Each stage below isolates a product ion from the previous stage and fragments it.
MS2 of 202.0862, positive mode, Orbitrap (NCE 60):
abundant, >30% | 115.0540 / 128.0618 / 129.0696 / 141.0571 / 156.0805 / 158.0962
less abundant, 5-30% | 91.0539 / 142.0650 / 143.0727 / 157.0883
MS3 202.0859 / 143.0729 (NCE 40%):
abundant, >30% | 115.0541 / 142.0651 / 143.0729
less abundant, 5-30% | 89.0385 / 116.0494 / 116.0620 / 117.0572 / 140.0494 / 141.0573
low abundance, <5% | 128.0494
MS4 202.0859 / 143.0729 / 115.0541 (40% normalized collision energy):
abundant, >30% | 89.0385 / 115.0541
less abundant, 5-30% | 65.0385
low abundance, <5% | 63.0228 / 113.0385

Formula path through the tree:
C12H12NO2+, minus C2H3O2 gives C10H9N+, minus CH2N gives C9H7+
Q: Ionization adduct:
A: [M+H]+
Q: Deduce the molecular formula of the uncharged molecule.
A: C12H11NO2
Q: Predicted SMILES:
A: Cc1ccc2nc(C)c(C(=O)O)cc2c1
